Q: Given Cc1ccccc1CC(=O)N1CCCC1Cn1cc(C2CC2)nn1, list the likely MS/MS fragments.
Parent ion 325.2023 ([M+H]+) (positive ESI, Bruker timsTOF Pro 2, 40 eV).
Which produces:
{"peak_list": [[84.0816, 307, "C5H10N+"], [105.0705, 226, "C8H9+"], [216.1390, 999, "C14H18NO+"]]}
CCS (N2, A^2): 169.8
